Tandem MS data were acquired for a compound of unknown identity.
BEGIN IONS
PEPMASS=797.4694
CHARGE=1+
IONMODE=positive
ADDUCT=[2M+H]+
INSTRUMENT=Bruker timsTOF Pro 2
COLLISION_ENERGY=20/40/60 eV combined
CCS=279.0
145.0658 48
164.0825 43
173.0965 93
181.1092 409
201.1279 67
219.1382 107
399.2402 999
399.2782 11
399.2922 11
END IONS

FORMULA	C22H30N4O3
SMILES	CCOc1ccc(C2(CNC3CCN(c4cnn(C)c4)C3=O)CCOCC2)cc1
